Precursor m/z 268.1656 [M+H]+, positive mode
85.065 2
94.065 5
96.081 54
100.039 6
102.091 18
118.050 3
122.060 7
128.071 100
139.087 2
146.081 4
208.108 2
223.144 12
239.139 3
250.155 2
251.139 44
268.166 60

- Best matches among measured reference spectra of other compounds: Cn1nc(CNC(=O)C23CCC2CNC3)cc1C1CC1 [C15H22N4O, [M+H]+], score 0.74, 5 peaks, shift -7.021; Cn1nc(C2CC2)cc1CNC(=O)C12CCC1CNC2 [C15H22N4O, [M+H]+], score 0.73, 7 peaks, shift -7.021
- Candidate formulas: C13H21N3O3 (+0.1 ppm), C11H23F2N3S (+0.9 ppm), C7H22N7O2P (+4.0 ppm), C10H22FN3O4 (-4.2 ppm); 5 CHNOPSFCl formulas within 5 ppm
- What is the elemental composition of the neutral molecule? C13H21N3O3
- Elemental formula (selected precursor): C13H22N3O3+
- Top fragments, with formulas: 251.139 C13H19N2O3+; 223.144 C12H19N2O2+; 128.071 C6H10NO2+; 122.060 C7H8NO+; 102.091 C5H12NO+; 100.039 C4H6NO2+; 96.081 C6H10N+; 94.065 C6H8N+
- Propose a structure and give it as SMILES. C(=O)(C(=O)N1CC(N)C2(CC2)C1)N1CCC(OC)C1
- Instrument: Orbitrap ID-X
- Energy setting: NCE 20%
